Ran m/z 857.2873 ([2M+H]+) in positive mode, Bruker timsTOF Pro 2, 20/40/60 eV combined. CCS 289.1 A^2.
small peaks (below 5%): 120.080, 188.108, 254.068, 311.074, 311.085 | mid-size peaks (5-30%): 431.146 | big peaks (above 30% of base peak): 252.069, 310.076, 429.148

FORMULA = C22H24N2O5S
SMILES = O=C(OCC(=O)N1CCc2ccccc21)c1ccc(S(=O)(=O)N2CCCCC2)cc1
NAME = 2-(2,3-dihydro-1H-indol-1-yl)-2-oxoethyl 4-(piperidine-1-sulfonyl)benzoate
